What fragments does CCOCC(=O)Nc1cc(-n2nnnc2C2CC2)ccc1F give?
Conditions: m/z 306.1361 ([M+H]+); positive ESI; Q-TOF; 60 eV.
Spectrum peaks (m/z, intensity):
Big peaks (>30%): m/z 83.029; 95.029; 97.011; 98.040; 110.041; 122.040; 175.067; 176.069
Ion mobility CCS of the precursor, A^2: 173.1
